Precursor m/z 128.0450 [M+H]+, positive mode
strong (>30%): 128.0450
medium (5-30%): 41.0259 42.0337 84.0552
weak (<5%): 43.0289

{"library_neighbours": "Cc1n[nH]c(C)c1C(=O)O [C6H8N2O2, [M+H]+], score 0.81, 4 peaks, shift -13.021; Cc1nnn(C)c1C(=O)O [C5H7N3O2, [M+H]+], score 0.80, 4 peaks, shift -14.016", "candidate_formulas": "C4H5N3O2 (-3.6 ppm)", "formula": "C4H5N3O2", "fragments": "84.0552 C3H6N3+", "smiles": "Cn1nncc1C(=O)O", "name": "1-Methyl-1H-1,2,3-triazole-5-carboxylic acid", "instrument": "Orbitrap ID-X", "collision_energy": "stepped or merged NCE 20/45/60"}
